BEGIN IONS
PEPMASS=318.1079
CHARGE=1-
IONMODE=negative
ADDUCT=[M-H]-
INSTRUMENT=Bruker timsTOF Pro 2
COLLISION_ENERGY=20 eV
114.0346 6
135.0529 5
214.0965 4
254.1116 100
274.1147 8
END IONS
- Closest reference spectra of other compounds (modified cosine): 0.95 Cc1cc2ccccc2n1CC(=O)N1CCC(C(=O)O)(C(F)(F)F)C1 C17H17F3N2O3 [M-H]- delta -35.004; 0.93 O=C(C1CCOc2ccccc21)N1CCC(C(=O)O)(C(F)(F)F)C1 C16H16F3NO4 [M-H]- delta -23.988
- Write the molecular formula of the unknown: C13H16F3N3O3
- Fragmentation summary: 274.1147 C12H15F3N3O-, 254.1116 C12H14F2N3O-, 214.0965 C12H12N3O-
- Which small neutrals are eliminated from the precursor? CO2 (carbon dioxide) to 274.1147
- SMILES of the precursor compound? Cc1cc(C)n(CC(=O)N2CCC(C(=O)O)(C(F)(F)F)C2)n1
